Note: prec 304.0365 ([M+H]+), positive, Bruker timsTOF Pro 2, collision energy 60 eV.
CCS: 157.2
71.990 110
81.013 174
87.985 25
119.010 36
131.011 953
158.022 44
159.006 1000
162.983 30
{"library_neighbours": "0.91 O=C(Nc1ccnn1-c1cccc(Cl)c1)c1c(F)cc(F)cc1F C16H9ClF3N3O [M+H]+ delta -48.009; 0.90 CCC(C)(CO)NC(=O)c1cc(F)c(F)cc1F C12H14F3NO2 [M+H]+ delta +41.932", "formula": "C11H8F3N3O2S", "fragments": "159.006 C7H2F3O+; 158.022 C7H3F3N+; 131.011 C6H2F3+", "groups": "amide; methoxy; benzene ring; aryl fluoride", "smiles": "COCc1nsc(NC(=O)c2cc(F)c(F)cc2F)n1", "name": "2,4,5-trifluoro-N-[3-(methoxymethyl)-1,2,4-thiadiazol-5-yl]benzamide"}
